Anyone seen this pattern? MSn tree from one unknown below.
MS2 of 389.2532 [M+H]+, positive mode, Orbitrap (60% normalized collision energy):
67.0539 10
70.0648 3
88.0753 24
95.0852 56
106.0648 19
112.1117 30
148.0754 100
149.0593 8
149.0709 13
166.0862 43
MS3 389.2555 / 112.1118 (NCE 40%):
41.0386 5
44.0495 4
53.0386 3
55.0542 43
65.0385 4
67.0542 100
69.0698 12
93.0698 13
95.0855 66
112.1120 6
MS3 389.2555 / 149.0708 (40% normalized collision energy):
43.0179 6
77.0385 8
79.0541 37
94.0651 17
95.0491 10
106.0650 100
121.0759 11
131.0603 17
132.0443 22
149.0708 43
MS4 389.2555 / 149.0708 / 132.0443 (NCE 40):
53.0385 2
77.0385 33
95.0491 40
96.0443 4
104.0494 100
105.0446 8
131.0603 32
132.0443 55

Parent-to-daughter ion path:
C21H33N4O3+, minus C14H19N3O3 gives C7H14N+
C21H33N4O3+, minus C13H24N2O2 gives C8H9N2O+, minus H3N gives C8H6NO+
- Give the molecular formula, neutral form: C21H32N4O3
- Give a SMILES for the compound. CC(=O)Nc1cccc(CNC(=O)NCC2(N3CCOCC3)CCCCC2)c1
